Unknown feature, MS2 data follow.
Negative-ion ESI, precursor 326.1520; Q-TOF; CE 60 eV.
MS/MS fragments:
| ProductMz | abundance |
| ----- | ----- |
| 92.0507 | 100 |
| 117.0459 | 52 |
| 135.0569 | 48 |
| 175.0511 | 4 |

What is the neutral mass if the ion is [M-H]-? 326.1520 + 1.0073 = 327.1593 Da.
Mass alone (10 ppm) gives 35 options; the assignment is C18H21N3O3, error +3.0 ppm, RDBE 10.
Major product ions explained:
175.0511 C9H7N2O2-, loss of C9H13NO
135.0569 C7H7N2O-, loss of C11H13NO2
117.0459 C7H5N2-, loss of C11H15NO3
92.0507 C6H6N-, loss of C12H14N2O3
These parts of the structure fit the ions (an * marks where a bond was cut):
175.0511 *CC(=O)Nc1ccc(C(N)=O)cc1
135.0569 *Nc1ccc(C(N)=O)cc1
92.0507 *Nc1ccc(*)cc1
So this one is 4-{3-[(2-methoxy-5-methylphenyl)amino]propanamido}benzamide, C18H21N3O3, with SMILES c1cc(C(N)=O)ccc1NC(=O)CCNc1cc(C)ccc1OC.
